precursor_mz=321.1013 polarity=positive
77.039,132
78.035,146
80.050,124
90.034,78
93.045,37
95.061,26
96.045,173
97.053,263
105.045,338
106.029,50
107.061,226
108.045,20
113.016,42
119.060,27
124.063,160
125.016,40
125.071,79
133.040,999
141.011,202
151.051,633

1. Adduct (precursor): [M+H]+
2. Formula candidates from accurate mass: C12H18FN2O5P (+0.9 ppm), C9H23Cl2N4O2P (+1.4 ppm), C16H17ClN2O3 (+3.9 ppm), C10H17F4N2O3P (+8.5 ppm), C12H13FN8S (-8.6 ppm); 71 CHNOPSFCl formulas within 10 ppm
3. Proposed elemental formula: C16H17ClN2O3
4. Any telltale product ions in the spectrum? 77.039 = phenyl
5. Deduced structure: CCOc1c(Cl)cccc1CC(=O)Nc1c[nH]c(=O)c(C)c1
6. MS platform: Bruker timsTOF Pro 2
7. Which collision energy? 60 eV
